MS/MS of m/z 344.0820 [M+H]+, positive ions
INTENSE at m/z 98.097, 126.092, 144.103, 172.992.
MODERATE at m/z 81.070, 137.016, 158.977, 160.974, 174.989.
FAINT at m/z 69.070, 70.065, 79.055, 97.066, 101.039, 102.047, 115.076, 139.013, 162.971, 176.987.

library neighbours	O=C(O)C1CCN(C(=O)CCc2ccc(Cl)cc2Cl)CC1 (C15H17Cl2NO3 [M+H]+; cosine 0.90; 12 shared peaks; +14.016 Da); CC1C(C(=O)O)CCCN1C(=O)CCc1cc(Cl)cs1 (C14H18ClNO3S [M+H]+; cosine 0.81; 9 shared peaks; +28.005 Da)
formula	C16H19Cl2NO3
fragments	144.103 C7H14NO2+; 126.092 C7H12NO+; 98.097 C6H12N+
groups	carboxylic acid, amide, benzene ring, piperidine, aryl chloride
smiles	Clc1cc(CCC(=O)N2CC(C(=O)O)CCC2C)ccc1Cl
instrument	Bruker timsTOF Pro 2
collision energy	40 eV
ccs	176.3
